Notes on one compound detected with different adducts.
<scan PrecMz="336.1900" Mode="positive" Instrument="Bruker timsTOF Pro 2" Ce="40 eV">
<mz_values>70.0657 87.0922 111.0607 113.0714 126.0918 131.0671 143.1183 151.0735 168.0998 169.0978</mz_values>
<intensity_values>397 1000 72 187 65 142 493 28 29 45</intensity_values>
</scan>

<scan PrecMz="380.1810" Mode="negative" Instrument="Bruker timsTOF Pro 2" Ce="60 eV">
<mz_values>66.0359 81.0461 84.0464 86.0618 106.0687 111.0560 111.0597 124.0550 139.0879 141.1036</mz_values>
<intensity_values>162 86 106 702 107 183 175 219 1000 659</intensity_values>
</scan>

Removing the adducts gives 335.1827 from 336.1900 as [M+H]+; 335.1828 from 380.1810 as [M+HCOO]-.
Question: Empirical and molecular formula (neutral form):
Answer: C15H24F3N3O2
Question: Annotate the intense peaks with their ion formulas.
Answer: from the [M+HCOO]- precursor, 141.1036 C7H13N2O-, 139.0879 C7H11N2O-, 124.0550 C7H7FN-, 111.0560 C5H7N2O-, 86.0618 C4H8NO-
Question: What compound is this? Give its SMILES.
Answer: CCC(=O)N1CCC(NC(=O)NC2CCCC(C(F)(F)F)C2)C1
